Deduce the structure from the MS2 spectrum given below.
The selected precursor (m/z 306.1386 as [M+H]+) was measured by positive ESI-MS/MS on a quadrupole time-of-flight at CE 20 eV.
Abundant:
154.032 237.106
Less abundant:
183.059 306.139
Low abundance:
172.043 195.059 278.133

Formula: C14H19N5OS
Smiles: CC(C)c1nc(C(=O)N2CCC(n3ccnn3)CC2)cs1
